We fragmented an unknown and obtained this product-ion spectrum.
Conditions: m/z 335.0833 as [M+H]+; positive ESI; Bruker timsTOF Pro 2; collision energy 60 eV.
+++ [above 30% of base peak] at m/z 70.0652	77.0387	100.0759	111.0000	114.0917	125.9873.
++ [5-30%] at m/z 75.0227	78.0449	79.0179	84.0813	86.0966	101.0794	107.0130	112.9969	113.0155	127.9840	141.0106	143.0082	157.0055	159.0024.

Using [M+H]+, the arithmetic 335.0833 - 1.0073 gives 334.0760 Da for M.
Taking C13H19ClN2O4S from the 102 candidates at 10 ppm (+1.8 ppm error, RDBE 5).
My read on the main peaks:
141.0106 C7H6ClO+, loss of C6H14N2O3S
114.0917 C6H12NO+, loss of C7H8ClNO3S
111.0000 C6H4Cl+, loss of C7H16N2O4S
100.0759 C5H10NO+, loss of C8H10ClNO3S; methylene-morpholinium
84.0813 C5H10N+, loss of C8H10ClNO4S
77.0387 C6H5+, loss of C7H15ClN2O4S; phenyl
70.0652 C4H8N+, loss of C9H12ClNO4S
Observed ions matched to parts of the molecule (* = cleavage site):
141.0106 *c1ccc(Cl)c(OC)c1
114.0917 *CCN1CCOCC1
111.0000 *c1ccc(Cl)c(*)c1
100.0759 *CN1CCOCC1
The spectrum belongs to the C13H19ClN2O4S compound COc1cc(S(=O)(=O)NCCN2CCOCC2)ccc1Cl.
Be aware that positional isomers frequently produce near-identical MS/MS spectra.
